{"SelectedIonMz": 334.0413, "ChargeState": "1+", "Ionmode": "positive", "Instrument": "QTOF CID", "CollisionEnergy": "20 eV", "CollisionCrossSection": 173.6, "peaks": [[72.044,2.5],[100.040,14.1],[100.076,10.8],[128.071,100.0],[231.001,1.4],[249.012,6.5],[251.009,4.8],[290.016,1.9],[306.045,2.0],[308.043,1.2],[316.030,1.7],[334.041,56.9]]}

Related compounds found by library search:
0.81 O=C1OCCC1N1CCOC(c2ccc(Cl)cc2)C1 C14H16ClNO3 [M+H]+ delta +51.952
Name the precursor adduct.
[M+H]+
What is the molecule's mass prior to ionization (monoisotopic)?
333.0335
Formula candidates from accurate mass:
C14H14Cl2FNO3 (+1.6 ppm), C12H13ClFN3O3S (-3.0 ppm), C16H10F2NO3P (-7.8 ppm), C8H12ClF3N5O2P (-8.7 ppm); 93 CHNOPSFCl formulas within 10 ppm
Top-ranked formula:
C14H14Cl2FNO3
Unsaturation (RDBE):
7
SMILES:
c1(F)cc(C2CN(C3CCOC3=O)CCO2)c(Cl)cc1Cl
